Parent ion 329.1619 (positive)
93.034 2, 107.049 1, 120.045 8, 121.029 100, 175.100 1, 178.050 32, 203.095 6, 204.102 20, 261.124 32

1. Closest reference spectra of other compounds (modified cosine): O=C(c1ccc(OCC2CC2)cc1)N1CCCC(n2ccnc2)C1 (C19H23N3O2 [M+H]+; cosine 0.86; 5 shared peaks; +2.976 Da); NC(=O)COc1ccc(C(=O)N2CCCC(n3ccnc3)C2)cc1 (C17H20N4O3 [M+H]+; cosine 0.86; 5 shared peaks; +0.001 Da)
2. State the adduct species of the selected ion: [M+H]+
3. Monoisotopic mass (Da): 328.1535
4. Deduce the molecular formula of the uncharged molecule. C17H20N4O3
5. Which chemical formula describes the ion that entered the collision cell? C17H21N4O3+
6. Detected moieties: amide, benzene ring, pyrrolidine, pyrazole
7. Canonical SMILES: NC(=O)COc1ccc(C(=O)N2CCCC2Cn2cccn2)cc1
8. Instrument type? Bruker timsTOF Pro 2
9. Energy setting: 40 eV
10. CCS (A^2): 184.1
